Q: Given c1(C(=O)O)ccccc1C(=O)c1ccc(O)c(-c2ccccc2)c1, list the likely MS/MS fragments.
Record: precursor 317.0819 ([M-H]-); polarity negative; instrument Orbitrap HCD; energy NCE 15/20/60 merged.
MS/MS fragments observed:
141.0706 2 C11H9-
169.0656 100 C12H9O-
273.0913 5 C19H13O2-
317.0806 5 C20H13O4-
